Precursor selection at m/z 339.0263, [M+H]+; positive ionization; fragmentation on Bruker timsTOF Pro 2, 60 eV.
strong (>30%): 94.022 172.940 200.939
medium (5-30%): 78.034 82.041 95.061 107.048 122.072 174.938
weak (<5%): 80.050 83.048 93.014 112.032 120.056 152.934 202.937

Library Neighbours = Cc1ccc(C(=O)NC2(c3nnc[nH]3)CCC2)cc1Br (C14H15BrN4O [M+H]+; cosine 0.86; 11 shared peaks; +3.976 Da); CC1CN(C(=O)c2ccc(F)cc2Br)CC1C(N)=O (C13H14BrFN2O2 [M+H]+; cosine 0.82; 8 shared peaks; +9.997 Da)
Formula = C13H12BrFN4O
Fragments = 172.940 C6H3BrF+; 152.934 C6H2Br+; 120.056 C6H6N3+; 94.022 C6H3F+
Smiles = Brc1cc(F)ccc1C(=O)NC1(c2nnc[nH]2)CCC1
